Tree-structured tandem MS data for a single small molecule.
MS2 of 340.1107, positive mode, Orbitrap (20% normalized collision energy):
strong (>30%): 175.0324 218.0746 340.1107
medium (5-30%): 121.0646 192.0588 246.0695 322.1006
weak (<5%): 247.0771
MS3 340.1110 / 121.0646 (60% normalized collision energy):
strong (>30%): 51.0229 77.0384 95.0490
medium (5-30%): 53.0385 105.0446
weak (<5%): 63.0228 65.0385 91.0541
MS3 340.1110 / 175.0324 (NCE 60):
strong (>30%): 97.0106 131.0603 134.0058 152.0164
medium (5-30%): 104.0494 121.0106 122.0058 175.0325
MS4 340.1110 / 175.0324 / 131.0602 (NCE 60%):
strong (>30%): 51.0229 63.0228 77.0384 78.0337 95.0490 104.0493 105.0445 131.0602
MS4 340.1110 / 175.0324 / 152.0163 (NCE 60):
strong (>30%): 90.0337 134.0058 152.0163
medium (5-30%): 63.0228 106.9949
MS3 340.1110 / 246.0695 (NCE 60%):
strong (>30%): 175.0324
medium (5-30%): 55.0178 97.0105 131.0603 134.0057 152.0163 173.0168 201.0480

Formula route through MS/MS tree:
C18H18N3O2S+, minus C10H9N3OS gives C8H9O+
C18H18N3O2S+, minus C9H11NO2 gives C9H7N2S+, minus CS gives C8H7N2+
C18H18N3O2S+, minus C6H6O gives C12H12N3OS+
1. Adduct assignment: [M+H]+
2. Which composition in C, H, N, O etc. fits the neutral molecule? C18H17N3O2S
3. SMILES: CC(Oc1ccccc1)C(=O)NCc1nccnc1-c1ccsc1
